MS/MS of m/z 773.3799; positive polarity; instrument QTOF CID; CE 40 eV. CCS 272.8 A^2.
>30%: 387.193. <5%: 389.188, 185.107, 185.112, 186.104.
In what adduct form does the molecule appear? [2M+H]+. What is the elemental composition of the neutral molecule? C22H22N6O. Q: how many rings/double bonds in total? 15. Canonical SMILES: Cc1nn(-c2ccccc2)c(C)c1CN(C)C(=O)c1ccc(-n2cncn2)cc1.
